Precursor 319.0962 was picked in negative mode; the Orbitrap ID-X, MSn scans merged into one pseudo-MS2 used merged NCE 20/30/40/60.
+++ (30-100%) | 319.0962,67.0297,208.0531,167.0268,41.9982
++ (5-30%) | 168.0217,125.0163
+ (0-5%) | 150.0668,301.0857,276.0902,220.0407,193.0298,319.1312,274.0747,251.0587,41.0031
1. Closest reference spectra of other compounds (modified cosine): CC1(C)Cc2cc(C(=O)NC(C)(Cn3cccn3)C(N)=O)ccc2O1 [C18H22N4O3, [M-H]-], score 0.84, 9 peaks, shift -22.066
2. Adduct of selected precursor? [M-H]-
3. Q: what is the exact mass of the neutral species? 320.1040
4. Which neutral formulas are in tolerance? C14H25O2PS2 (+0.4 ppm), C15H17ClN4O2 (-1.6 ppm), C14H21ClO6 (+2.5 ppm), C8H14ClFN10O (+3.2 ppm); 38 CHNOPSFCl formulas within 5 ppm
5. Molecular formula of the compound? C15H17ClN4O2
6. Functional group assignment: amide, benzene ring, pyrazole, aryl chloride
7. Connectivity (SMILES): Cc1cc(C(=O)NC(C)(Cn2cccn2)C(N)=O)ccc1Cl
